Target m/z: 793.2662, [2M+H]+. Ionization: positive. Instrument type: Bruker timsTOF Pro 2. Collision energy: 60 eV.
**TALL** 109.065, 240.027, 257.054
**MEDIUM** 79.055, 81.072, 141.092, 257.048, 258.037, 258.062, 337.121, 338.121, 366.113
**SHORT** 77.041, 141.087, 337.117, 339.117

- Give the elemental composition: C19H19F3N2O4
- Compound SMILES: COC(=O)C1CCC(NC(=O)c2cc(-c3ccccc3C(F)(F)F)on2)CC1
- Proper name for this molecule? methyl 4-{5-[2-(trifluoromethyl)phenyl]-1,2-oxazole-3-amido}cyclohexane-1-carboxylate
